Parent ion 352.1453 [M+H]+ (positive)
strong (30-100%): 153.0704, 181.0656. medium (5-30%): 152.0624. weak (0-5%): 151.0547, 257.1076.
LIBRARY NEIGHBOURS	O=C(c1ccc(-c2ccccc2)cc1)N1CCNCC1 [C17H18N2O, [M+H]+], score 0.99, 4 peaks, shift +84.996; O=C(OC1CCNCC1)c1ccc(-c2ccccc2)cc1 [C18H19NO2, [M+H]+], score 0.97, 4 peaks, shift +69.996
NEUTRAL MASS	351.1372
CANDIDATE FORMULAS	C23H17N3O (+2.5 ppm), C16H27Cl2NO3 (+3.5 ppm), C9H20F3N5O6 (+4.1 ppm); 62 CHNOPSFCl formulas within 10 ppm
FORMULA	C23H17N3O
FRAGMENTS	181.0656 C13H9O+; 153.0704 C12H9+; 152.0624 C12H8+
RDBE	17
SMILES	N(C(=O)c1ccc(-c2ccccc2)cc1)(c1ccccn1)c1ccccn1
INSTRUMENT	Bruker timsTOF Pro 2
COLLISION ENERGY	40 eV
CCS	187.8
